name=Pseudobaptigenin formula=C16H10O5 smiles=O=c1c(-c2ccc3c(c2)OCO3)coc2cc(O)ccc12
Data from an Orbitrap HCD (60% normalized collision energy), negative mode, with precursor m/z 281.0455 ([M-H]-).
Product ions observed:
253.0497 | 1.000 C15H9O4-
252.0419 | 0.174 C15H8O4-
251.0340 | 0.193 C15H7O4-
225.0547 | 0.229 C14H9O3-
224.0470 | 0.320 C14H8O3-
223.0391 | 0.311 C14H7O3-
209.0599 | 0.224 C14H9O2-
208.0520 | 0.243 C14H8O2-
197.0598 | 0.140
196.0520 | 0.131
195.0442 | 0.219
181.0650 | 0.060
180.0573 | 0.108
169.0650 | 0.076
167.0494 | 0.095
153.0186 | 0.086
135.0080 | 0.156
133.0288 | 0.194 C8H5O2-
132.0209 | 0.109 C8H4O2-
91.0183 | 0.231 C6H3O-
